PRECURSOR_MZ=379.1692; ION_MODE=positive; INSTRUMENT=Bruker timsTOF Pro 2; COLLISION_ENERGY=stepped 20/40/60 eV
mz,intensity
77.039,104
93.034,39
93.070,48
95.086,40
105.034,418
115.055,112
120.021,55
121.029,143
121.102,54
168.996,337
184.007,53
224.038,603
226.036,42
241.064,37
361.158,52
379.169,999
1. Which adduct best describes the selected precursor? [M+H]+
2. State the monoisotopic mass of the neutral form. 378.1613
3. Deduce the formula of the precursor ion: C19H27N2O4S+
4. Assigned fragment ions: 224.038 C10H10NO3S+; 168.996 C7H5O3S+; 105.034 C7H5O+
5. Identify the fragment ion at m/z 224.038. C10H10NO3S+
6. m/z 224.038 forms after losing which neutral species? C9H17NO
7. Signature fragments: 105.034 = benzoyl, 77.039 = phenyl
8. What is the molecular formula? C19H26N2O4S
9. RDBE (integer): 8
10. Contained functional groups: amide, sulfonamide, benzene ring, piperidine
11. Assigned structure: C=CCNS(=O)(=O)c1cccc(C(=O)N2CCC(C3CCCO3)CC2)c1
